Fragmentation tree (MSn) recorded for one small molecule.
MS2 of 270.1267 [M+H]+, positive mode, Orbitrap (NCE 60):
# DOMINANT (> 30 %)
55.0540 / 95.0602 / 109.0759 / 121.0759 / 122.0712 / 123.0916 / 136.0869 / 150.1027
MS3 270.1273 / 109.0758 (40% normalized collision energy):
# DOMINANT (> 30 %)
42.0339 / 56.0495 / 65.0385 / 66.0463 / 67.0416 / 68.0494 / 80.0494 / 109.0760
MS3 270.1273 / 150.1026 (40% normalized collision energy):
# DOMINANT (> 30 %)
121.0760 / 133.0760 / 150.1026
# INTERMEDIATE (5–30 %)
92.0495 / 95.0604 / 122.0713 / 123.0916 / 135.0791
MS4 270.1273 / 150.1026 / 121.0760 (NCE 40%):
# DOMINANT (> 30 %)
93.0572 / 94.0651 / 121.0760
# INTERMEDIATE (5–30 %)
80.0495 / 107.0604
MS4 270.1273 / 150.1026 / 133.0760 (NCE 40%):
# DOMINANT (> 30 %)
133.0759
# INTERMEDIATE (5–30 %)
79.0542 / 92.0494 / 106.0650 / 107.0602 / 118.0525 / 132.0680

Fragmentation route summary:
C12H20N3O2S+, minus C6H11NO2S gives C6H9N2+
C12H20N3O2S+, minus C4H8O2S gives C8H12N3+, minus CH3N gives C7H9N2+
C12H20N3O2S+, minus C4H8O2S gives C8H12N3+, minus H3N gives C8H9N2+
Q: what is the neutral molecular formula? C12H19N3O2S. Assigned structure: C=CCCS(=O)(=O)N1CCCc2c(cnn2C)C1.
